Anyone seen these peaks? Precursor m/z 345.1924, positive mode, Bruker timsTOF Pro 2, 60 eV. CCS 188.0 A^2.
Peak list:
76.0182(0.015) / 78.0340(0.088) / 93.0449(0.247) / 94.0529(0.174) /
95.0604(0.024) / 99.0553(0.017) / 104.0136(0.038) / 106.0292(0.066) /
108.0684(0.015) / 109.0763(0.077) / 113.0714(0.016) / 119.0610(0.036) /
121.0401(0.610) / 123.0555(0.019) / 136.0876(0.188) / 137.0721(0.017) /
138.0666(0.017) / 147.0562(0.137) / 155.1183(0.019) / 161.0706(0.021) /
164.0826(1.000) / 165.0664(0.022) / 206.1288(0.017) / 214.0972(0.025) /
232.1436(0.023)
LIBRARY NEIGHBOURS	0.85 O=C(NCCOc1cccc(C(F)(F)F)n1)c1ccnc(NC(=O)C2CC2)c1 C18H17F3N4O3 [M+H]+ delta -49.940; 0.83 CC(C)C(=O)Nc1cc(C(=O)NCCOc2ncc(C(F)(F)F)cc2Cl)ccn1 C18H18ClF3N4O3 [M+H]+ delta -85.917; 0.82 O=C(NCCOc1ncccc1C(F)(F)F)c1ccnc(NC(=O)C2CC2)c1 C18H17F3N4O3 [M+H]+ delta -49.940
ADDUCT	[M+H]+
NEUTRAL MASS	344.1848
CANDIDATE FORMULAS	C18H24N4O3 (+0.8 ppm), C18H27ClF2N2 (+5.9 ppm), C11H29FN6OS2 (+6.7 ppm); 44 CHNOPSFCl formulas within 10 ppm
FORMULA	C18H24N4O3
SMILES	CC(C)CC1C(=O)NCCN1C(=O)c1ccnc(NC(=O)C2CC2)c1
